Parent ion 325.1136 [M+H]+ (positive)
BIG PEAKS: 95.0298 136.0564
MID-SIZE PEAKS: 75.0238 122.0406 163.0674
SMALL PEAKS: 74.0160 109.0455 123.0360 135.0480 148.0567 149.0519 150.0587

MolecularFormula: C14H17FN4O2S
Key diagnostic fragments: 109.0455 = fluorobenzyl
Which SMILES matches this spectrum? C=CCCCS(=O)(=O)Nc1nnn(-c2ccc(F)cc2)c1C
MS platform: Bruker timsTOF Pro 2
Collision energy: 60 eV
Collision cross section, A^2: 175.2
